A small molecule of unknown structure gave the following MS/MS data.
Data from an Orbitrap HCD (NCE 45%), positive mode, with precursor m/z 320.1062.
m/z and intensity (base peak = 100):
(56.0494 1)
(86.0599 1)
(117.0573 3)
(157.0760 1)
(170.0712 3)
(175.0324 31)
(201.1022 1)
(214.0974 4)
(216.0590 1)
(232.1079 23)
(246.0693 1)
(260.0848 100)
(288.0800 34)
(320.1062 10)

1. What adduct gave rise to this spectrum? [M+H]+
2. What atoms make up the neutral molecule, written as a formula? C15H17N3O3S
3. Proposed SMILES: COC(=O)CSc1nc(N2CCOCC2)c2ccccc2n1
